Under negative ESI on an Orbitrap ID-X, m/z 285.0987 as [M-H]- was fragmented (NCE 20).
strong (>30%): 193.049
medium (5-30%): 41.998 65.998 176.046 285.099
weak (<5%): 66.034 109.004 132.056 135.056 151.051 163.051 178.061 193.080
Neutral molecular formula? C14H14N4O3
Identify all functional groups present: amide; pyridine; pyrimidine
Propose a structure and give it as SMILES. O=C(NOCc1cccnc1)c1cc(=O)[nH]c(C2CC2)n1
